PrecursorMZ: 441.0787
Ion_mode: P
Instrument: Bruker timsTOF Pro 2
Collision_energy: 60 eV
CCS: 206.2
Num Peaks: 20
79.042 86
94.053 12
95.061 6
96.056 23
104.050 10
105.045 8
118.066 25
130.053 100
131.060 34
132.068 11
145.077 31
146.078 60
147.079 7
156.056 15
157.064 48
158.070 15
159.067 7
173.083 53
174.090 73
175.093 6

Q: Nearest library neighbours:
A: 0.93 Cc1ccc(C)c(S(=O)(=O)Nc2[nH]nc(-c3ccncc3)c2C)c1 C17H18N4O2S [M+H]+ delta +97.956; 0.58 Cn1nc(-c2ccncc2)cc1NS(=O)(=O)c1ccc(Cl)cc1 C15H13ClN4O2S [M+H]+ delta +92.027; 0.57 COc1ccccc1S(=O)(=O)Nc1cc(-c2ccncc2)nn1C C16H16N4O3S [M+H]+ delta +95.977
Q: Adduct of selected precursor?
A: [M+H]+
Q: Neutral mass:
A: 440.0710
Q: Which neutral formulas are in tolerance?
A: C21H17ClN4O3S (+1.0 ppm), C11H21Cl2F2N6O4P (+1.6 ppm), C22H10ClFN8 (+3.0 ppm), C23H20O5S2 (-8.6 ppm); 354 CHNOPSFCl formulas within 10 ppm
Q: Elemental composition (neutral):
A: C21H17ClN4O3S
Q: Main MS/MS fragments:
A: 173.083 C9H9N4+, 96.056 C4H6N3+, 79.042 C5H5N+
Q: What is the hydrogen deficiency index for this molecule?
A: 15
Q: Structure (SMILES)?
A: Cc1c(-c2ccncc2)n[nH]c1NS(=O)(=O)c1ccc(Oc2cccc(Cl)c2)cc1
